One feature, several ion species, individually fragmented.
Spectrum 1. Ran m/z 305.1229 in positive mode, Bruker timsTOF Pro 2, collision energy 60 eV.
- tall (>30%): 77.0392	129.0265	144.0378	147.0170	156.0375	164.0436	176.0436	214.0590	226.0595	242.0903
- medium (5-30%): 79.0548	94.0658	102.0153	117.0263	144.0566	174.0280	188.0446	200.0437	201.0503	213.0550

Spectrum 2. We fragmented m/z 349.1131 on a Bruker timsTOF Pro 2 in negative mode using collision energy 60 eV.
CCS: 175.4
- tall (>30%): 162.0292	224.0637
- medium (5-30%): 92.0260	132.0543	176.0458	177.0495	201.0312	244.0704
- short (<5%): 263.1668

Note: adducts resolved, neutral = 304.1156 from 305.1229 as [M+H]+; 304.1149 from 349.1131 as [M+HCOO]-.
Formula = C12H15F3N4O2
Fragments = from the [M+H]+ precursor, 242.0903 C11H11F3N3+, 226.0595 C10H7F3N3+, 176.0436 C6H5F3N3+, 164.0436 C5H5F3N3+, 147.0170 C5H2F3N2+
Smiles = C(F)(F)(F)c1ccnc(N2CCCC(O)(CC(N)=O)C2)n1
Name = 2-{3-hydroxy-1-[4-(trifluoromethyl)pyrimidin-2-yl]piperidin-3-yl}acetamide
